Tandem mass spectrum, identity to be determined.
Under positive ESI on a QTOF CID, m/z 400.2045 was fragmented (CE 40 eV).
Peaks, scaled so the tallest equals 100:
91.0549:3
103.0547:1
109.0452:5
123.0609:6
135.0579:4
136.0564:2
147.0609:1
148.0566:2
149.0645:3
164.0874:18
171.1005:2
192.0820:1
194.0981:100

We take [M+H]+, so the intact neutral weighs 400.2045 - 1.0073 = 399.1972 Da.
How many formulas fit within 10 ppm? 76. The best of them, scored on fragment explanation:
C20H31FNO4P -0.6 ppm, 99%
C19H27F2N3O4 +0.7 ppm, 99%
C21H31ClFNO3 -1.1 ppm, 99%
C22H29N3O2S -2.1 ppm, 100%
C22H26FN3O3 +3.5 ppm, 100%
Tied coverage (C22H26FN3O3 / C22H29N3O2S). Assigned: C22H26FN3O3 | +3.5 ppm | RDBE 11
Proposed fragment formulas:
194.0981 C11H13FNO+, loss of C11H14N2O2
164.0874 C10H11FN+, loss of C12H16N2O3
123.0609 C8H8F+, loss of C14H19N3O3
109.0452 C7H6F+, loss of C15H21N3O3; fluorobenzyl
Assign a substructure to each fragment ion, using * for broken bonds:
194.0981 *CN1CCOC(c2ccc(F)cc2)C1
123.0609 *CC(*)c1ccc(F)cc1
109.0452 *C(*)c1ccc(F)cc1
The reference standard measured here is 3-{N-benzyl-2-[2-(4-fluorophenyl)morpholin-4-yl]acetamido}propanamide, C22H26FN3O3, NC(=O)CCN(Cc1ccccc1)C(=O)CN1CCOC(c2ccc(F)cc2)C1.
